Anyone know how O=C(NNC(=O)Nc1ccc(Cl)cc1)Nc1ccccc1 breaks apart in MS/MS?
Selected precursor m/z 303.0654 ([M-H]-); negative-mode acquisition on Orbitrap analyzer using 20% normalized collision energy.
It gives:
126.011(0.13) <C6H5ClN->, 150.066(0.22), 176.046(0.14) <C8H6N3O2->, 184.027(1.00) <C7H7ClN3O->, 210.007(0.05) <C8H5ClN3O2->
